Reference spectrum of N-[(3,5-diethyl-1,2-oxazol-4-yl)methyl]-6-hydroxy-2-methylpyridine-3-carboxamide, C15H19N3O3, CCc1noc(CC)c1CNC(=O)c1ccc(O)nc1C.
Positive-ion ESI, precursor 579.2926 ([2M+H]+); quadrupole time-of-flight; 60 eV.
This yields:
mz,intensity,formula
136.040,999,C7H6NO2+
153.066,705,C7H9N2O2+
110.061,403,C6H8NO+
290.151,340,C15H20N3O3+
165.065,248,
110.098,205,C7H12N+
126.091,137,C7H12NO+
138.093,125,C8H12NO+
82.066,111,C5H8N+
108.045,48,C6H6NO+
93.072,46,
80.050,45,C5H6N+
67.043,40,C4H5N+
84.047,36,
Ion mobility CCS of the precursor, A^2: 259.6
